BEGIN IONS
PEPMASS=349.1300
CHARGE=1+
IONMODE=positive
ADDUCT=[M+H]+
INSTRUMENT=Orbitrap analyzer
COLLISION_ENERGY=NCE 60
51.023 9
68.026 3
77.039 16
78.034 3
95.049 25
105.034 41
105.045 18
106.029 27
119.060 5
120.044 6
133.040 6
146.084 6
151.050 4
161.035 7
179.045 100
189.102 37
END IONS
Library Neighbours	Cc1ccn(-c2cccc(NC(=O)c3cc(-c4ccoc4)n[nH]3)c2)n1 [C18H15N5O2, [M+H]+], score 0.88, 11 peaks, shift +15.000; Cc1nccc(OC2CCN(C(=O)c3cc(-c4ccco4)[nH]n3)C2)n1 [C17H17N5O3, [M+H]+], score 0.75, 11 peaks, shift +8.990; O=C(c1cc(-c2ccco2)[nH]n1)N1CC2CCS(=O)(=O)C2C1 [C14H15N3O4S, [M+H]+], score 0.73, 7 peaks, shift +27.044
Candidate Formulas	C16H25FO3S2 (-0.5 ppm), C12H22ClN6O2P (-0.9 ppm), C19H16N4O3 (+1.4 ppm), C14H25ClF3O2P (-1.6 ppm), C18H21ClN2O3 (-3.9 ppm); 43 CHNOPSFCl formulas within 5 ppm
Formula	C19H16N4O3
Fragments	189.102 C11H13N2O+, 161.035 C8H5N2O2+, 133.040 C7H5N2O+, 120.044 C7H6NO+, 105.045 C6H5N2+, 105.034 C7H5O+, 77.039 C6H5+, 51.023 C4H3+
Diagnostic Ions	77.039 = phenyl
Smiles	c1c(NC(=O)c2cc(-c3ccco3)[nH]n2)cccc1-c1nc(C)c(C)o1
